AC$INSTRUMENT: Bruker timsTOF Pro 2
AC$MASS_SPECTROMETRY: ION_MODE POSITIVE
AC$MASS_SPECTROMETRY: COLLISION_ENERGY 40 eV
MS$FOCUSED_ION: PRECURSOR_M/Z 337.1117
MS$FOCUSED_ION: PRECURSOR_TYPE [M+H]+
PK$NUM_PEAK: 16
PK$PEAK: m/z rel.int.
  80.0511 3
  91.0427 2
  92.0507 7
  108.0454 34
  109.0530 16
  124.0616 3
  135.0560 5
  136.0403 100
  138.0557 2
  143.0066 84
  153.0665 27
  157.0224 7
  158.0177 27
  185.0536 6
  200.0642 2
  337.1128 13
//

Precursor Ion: C17H19ClFN2O2+
Fragments: 185.0536 C10H11ClF+; 158.0177 C7H6ClFN+; 153.0665 C7H9N2O2+; 143.0066 C7H5ClF+; 136.0403 C7H6NO2+
Formula: C17H18ClFN2O2
Name: N-[1-(4-chloro-2-fluorophenyl)-2-methylpropyl]-4-methyl-6-oxo-1,6-dihydropyridine-3-carboxamide
Smiles: O=C(NC(c1ccc(Cl)cc1F)C(C)C)c1c[nH]c(=O)cc1C
